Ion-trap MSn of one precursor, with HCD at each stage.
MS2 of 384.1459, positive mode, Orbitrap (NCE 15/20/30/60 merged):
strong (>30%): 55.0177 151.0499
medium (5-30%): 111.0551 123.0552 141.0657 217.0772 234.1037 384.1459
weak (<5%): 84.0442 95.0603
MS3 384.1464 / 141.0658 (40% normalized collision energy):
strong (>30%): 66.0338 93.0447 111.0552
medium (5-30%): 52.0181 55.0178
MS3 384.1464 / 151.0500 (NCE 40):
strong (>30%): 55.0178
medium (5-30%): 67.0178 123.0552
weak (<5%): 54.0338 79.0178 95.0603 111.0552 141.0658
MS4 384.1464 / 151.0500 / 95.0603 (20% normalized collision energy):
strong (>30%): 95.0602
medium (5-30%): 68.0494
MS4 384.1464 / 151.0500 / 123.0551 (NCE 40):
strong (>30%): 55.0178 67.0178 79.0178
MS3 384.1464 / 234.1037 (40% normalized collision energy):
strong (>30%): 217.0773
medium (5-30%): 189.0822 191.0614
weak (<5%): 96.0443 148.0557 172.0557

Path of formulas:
C19H19FN5O3+, minus C12H12FN3O gives C7H7N2O2+, minus C2O2 gives C5H7N2+
C19H19FN5O3+, minus C12H12FN3O gives C7H7N2O2+, minus CO gives C6H7N2O+
C19H19FN5O3+, minus C7H6N2O2 gives C12H13FN3O+
Question: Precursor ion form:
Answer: [M+H]+
Question: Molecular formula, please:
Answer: C19H18FN5O3
Question: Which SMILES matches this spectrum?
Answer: Cc1cc(=O)n(CC(=O)NCCn2nc(-c3ccc(F)cc3)ccc2=O)cn1
